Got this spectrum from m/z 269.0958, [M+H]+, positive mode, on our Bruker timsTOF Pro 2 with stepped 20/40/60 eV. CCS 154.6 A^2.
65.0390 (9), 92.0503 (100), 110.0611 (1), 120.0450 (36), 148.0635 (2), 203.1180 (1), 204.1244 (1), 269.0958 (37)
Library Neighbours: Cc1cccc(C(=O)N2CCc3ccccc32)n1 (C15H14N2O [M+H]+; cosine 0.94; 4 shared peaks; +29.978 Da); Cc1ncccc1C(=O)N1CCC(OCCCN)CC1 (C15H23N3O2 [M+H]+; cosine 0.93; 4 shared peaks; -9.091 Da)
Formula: C12H16N2O3S
Fragments: 120.0450 C7H6NO+, 92.0503 C6H6N+, 65.0390 C5H5+
Groups: amide; sulfone; pyridine
Smiles: Cc1cccc(C(=O)N(C)C2CCS(=O)(=O)C2)n1
